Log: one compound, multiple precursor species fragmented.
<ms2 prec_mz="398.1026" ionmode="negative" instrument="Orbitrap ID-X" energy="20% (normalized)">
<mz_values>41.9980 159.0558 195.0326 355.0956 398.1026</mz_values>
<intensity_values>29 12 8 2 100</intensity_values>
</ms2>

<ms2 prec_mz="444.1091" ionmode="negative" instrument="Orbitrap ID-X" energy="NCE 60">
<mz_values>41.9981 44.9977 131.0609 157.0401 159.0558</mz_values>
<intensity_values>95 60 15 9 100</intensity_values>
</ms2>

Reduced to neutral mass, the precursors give 399.1099 from 398.1026 as [M-H]-, 399.1109 from 444.1091 as [M+HCOO]-.
1. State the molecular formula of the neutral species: C19H18ClN5O3
2. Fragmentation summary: from the [M-H]- precursor, 195.0326 C9H8ClN2O-, 159.0558 C9H7N2O-, 41.9980 CNO-
3. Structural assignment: NC(=O)N1CCc2cc(NC(=O)c3cc(N4CCNC4=O)ccc3Cl)ccc21
